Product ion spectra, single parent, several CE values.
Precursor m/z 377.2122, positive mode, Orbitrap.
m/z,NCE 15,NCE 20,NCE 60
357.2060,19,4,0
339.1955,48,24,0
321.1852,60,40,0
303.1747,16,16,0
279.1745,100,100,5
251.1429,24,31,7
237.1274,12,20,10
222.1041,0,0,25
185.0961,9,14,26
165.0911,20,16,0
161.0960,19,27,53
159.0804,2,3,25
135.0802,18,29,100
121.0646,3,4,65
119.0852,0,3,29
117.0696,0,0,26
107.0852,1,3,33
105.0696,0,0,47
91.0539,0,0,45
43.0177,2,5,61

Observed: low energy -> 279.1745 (C20H23O+) base peak; high energy -> 135.0802 (C9H11O+) base peak.
Adduct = [M+H]+
Formula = C22H29FO4
Name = fluorometholone
Smiles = CC12CC(O)C3(F)C(CC(C)C4=CC(=O)C=CC43C)C1CCC2(O)C(C)=O
